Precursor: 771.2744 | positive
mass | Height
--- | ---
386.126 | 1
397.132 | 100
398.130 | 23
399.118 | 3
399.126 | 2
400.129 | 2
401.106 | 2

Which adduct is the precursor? [2M+Na]+
Predicted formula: C18H22N4O3S
MS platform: Bruker timsTOF Pro 2
Collision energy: 20 eV
Collision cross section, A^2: 272.4
